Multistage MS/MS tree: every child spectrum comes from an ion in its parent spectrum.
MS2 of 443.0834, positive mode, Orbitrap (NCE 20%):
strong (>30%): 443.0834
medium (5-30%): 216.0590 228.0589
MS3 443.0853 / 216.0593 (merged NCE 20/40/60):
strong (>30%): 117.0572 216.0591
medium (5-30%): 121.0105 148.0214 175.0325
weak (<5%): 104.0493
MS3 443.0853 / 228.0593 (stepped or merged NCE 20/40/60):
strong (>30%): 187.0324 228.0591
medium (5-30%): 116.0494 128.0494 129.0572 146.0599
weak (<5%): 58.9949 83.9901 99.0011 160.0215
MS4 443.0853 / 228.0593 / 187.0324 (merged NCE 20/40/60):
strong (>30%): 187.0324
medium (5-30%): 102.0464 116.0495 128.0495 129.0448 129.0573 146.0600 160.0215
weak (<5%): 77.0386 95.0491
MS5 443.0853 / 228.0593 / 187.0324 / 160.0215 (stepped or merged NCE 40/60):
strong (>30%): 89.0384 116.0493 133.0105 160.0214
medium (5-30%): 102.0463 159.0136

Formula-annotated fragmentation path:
C20H19N4O4S2+, minus C9H9NO4S gives C11H10N3S+
C20H19N4O4S2+, minus C8H9NO4S gives C12H10N3S+, minus C2H3N gives C10H7N2S+, minus CHN gives C9H6NS+
Question: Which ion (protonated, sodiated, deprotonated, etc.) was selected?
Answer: [M+H]+
Question: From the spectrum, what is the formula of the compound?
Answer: C20H18N4O4S2
Question: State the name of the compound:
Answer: N-({2-METHYL-6-PHENYLIMIDAZO[2,1-B][1,3,4]THIADIAZOL-5-YL}METHYL)-2,3-DIHYDRO-1,4-BENZODIOXINE-6-SULFONAMIDE
Question: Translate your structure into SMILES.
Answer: Cc1nn2c(CNS(=O)(=O)c3ccc4c(c3)OCCO4)c(-c3ccccc3)nc2s1
